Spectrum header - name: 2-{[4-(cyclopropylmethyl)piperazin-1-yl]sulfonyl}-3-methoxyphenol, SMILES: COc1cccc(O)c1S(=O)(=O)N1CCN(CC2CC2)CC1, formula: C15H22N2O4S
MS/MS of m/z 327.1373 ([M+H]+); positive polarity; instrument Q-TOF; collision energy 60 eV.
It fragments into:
mz,intensity,formula
68.0493,13,C4H6N+
70.0651,18,C4H8N+
82.0655,7,C5H8N+
83.0600,7,C4H7N2+
83.0732,6,C5H9N+
84.0806,6,C5H10N+
85.0759,13,C4H9N2+
86.0956,5,C5H12N+
87.0917,47,C4H11N2+
96.0806,13,C6H10N+
97.0759,17,C5H9N2+
98.0966,100,C6H12N+
99.0918,28,C5H11N2+
111.0921,17,C6H11N2+
125.1076,18,C7H13N2+
141.1390,19,C8H17N2+
